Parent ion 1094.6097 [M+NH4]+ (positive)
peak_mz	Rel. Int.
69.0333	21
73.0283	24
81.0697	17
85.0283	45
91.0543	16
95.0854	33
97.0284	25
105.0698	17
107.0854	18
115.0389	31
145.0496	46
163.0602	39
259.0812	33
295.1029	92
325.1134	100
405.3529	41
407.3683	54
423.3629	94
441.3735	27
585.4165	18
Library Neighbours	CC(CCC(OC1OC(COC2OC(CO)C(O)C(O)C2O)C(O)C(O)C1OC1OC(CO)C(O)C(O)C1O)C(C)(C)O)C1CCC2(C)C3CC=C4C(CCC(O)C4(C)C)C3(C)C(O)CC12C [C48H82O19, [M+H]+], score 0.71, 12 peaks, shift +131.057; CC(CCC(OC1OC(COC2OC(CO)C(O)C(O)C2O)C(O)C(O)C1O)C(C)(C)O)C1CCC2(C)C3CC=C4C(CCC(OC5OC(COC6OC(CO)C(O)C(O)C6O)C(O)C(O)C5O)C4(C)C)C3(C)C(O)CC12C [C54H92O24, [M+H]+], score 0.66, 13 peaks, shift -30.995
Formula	C53H88O22
Precursor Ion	C53H92NO22+
Class	Prenol lipids / Terpene glycosides
Np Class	Terpenoids / Triterpenoids / Oleanane triterpenoids
Groups	alcohol, glycoside
Smiles	CC1(C)CCC2(COC3OC(CO)C(O)C(O)C3O)C(O)CC3(C)C(=CCC4C5(C)CCC(OC6OC(COC7OC(COC8OCC(O)C(O)C8O)C(O)C(O)C7O)C(O)C(O)C6O)C(C)(C)C5CCC43C)C2C1
Instrument	Orbitrap ID-X, MSn scans merged into one pseudo-MS2
Collision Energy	merged NCE 15/20/40/60
